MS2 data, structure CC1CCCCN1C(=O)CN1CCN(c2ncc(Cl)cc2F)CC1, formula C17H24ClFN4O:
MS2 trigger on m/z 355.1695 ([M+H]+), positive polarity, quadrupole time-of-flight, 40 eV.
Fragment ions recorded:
Peak: 228.0704 / 100 "C10H12ClFN3+"
Peak: 173.0282 / 44 "C7H7ClFN2+"
Peak: 199.0438 / 34 "C9H9ClFN2+"
Peak: 213.0471 / 21
Peak: 82.0655 / 18 "C5H8N+"
Peak: 98.0839 / 5 "C5H10N2+"
Peak: 185.0281 / 5 "C8H7ClFN2+"
Peak: 197.0282 / 4 "C9H7ClFN2+"
Peak: 70.0655 / 3 "C4H8N+"
Peak: 147.0125 / 3 "C5H5ClFN2+"
Peak: 171.0121 / 2 "C7H5ClFN2+"
CCS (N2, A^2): 189.4
